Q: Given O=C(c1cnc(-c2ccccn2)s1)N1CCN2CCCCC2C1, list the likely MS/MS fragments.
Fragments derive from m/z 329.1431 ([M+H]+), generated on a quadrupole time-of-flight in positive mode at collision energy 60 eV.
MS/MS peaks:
<pre>
78.035 / 0.075 C5H4N+
105.046 / 0.028 C6H5N2+
134.007 / 0.069
161.018 / 1.000 C8H5N2S+
189.013 / 0.059 C9H5N2OS+
</pre>
